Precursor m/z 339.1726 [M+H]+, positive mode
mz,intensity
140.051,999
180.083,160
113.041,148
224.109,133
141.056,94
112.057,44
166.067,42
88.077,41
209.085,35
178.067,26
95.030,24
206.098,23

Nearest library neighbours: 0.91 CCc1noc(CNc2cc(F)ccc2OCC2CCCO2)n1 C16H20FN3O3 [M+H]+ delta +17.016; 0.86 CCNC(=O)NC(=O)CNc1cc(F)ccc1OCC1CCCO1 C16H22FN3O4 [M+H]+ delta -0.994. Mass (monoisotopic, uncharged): 338.1642. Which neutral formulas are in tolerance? C19H27ClO3 (+1.3 ppm), C17H23FN2O4 (+3.4 ppm), C7H22ClF3N10 (-4.8 ppm), C17H24ClFN4 (-6.0 ppm), C17H26ClF3O (+8.6 ppm); 45 CHNOPSFCl formulas within 10 ppm. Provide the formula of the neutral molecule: C17H23FN2O4. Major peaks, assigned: 180.083 C10H11FNO+, 140.051 C7H7FNO+, 113.041 C6H6FO+. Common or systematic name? 2-({5-fluoro-2-[(oxolan-2-yl)methoxy]phenyl}amino)-1-(morpholin-4-yl)ethan-1-one. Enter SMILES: O=C(CNc1cc(F)ccc1OCC1CCCO1)N1CCOCC1. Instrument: Bruker timsTOF Pro 2. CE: 40 eV. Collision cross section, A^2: 181.4.
